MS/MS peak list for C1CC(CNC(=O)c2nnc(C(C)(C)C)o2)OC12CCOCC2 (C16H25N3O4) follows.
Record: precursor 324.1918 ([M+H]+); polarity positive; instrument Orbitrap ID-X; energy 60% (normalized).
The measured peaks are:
{57.070, 32} [C4H9+] {71.024, 26} [C2H3N2O+] {79.054, 37} [C6H7+] {91.054, 100} [C7H7+] {107.085, 16} [C8H11+] {117.069, 16} [C9H9+] {119.085, 27} [C9H11+] {127.086, 26} [C6H11N2O+]
